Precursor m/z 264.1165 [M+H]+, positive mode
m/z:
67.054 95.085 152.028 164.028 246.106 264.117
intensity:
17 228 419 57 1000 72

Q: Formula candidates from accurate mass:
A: C13H17N3OS (0.0 ppm), C7H16F3N3O4 (-0.3 ppm), C11H19FNO3P (+2.1 ppm), C10H18FN3O2S (-4.4 ppm); 7 CHNOPSFCl formulas within 5 ppm
Q: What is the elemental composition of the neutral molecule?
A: C13H17N3OS
Q: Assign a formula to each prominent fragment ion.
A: 246.106 C13H16N3S+; 152.028 C6H6N3S+; 95.085 C7H11+
Q: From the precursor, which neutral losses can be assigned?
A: H2O (water) to 246.106
Q: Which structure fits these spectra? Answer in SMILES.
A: C1CCC(O)(CNc2ncnc3sccc23)CC1
Q: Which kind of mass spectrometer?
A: Orbitrap ID-X
Q: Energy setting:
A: 30% (normalized)
